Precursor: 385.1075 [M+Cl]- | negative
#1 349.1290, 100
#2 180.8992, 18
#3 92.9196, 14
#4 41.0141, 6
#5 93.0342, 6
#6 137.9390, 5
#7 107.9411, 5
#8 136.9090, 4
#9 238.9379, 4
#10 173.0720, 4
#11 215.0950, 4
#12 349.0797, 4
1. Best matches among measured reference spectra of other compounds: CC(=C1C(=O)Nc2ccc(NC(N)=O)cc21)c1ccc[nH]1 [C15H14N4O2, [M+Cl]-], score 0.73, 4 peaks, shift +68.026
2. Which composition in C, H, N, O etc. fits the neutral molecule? C19H18N4O3
3. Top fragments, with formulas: 349.1290 C19H17N4O3-, 93.0342 C6H5O-
4. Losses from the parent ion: ClH (hydrogen chloride) to 349.1290
5. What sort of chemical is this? Pyrimidines and pyrimidine derivatives
6. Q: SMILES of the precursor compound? c1cc(OC)cc(-c2cc(NCc3ccc4c(c3)OCO4)nc(N)n2)c1
7. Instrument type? Orbitrap ID-X
8. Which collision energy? stepped or merged NCE 15/20/60
